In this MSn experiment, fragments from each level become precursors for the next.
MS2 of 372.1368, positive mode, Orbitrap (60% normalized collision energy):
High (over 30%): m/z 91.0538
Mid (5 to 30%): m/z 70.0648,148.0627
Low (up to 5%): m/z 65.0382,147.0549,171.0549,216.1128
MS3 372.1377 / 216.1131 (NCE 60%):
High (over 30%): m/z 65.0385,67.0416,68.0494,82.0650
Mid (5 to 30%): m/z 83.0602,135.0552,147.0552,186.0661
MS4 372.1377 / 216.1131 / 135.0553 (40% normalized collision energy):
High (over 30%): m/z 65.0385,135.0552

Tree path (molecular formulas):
C19H22N3O3S+, minus C7H8O2S gives C12H14N3O+, minus C5H7N gives C7H7N2O+
adduct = [M+H]+
formula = C19H21N3O3S
smiles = c12ccccc1oc(N1CCC(N(C)S(=O)(=O)Cc3ccccc3)C1)n2
